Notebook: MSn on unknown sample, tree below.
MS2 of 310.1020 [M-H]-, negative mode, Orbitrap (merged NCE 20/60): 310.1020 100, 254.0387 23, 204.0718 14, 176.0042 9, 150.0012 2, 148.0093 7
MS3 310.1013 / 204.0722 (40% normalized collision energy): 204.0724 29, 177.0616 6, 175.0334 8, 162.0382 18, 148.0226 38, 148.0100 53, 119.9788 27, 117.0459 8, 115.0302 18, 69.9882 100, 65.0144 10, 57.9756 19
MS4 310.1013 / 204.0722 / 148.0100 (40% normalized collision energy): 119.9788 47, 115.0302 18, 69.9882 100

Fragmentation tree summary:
C17H16N3OS-, minus C6H4NO gives C11H12N2S-, minus C4H8 gives C7H4N2S-
Q: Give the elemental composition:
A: C17H17N3OS
Q: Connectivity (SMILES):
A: CCC1CCc2c(sc(NC(=O)c3ccncc3)c2C#N)C1
Q: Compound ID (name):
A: N-(3-cyano-6-ethyl-4,5,6,7-tetrahydro-1-benzothiophen-2-yl)pyridine-4-carboxamide
